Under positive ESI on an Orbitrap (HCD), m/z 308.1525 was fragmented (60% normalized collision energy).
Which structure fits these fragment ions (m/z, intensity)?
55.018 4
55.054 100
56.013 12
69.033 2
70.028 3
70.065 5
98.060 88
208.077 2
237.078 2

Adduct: [M+H]+
Any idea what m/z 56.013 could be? C2H2NO+
Are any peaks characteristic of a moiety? 70.065 = pyrrolinium (proline/pyrrolidine immonium)
Which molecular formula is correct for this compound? C16H22ClN3O
What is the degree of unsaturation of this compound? 7
Proposed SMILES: Cc1ccc(Cl)cc1N1CCN(C(=O)N2CCCC2)CC1
